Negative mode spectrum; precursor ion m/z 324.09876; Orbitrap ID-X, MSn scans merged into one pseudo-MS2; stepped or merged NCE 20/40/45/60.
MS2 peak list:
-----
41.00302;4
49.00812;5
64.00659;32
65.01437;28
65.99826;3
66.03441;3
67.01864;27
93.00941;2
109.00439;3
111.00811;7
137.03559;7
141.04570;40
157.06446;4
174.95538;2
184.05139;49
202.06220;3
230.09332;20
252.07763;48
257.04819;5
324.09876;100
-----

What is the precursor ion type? [M-H]-. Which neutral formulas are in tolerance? C17H15N3O4 (-0.7 ppm), C10H15N9O2S (-2.8 ppm), C18H16FN3S (+3.5 ppm), C14H16FN3O5 (-4.2 ppm); 29 CHNOPSFCl formulas within 5 ppm. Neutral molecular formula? C17H15N3O4. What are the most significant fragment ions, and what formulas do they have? 252.07763 C14H10N3O2-; 184.05139 C10H6N3O-; 141.04570 C9H5N2-. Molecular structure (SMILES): CCOC(=O)c1cnn(-c2ccccc2)c1NC(=O)c1ccco1.
